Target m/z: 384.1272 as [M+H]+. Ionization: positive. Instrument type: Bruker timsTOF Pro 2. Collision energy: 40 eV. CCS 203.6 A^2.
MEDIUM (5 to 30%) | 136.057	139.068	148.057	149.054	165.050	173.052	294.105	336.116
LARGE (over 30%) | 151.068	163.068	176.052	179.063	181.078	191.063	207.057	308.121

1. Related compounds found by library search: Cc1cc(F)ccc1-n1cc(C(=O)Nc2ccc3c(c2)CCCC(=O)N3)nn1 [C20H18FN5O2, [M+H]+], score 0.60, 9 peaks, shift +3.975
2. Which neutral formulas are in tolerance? C19H15F2N5O2 (+1.4 ppm), C22H22FNS2 (+5.6 ppm), C12H21N3O11 (+6.0 ppm), C10H18F5N5O5 (-7.5 ppm), C13H19F6NO5 (+8.3 ppm); 120 CHNOPSFCl formulas within 10 ppm
3. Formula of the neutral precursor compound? C19H15F2N5O2
4. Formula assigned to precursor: C19H16F2N5O2+
5. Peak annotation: 207.057 C10H8FN2O2+
6. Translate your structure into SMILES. Cc1cc(F)ccc1-n1cc(C(=O)Nc2cc3c(cc2F)NC(=O)CC3)nn1
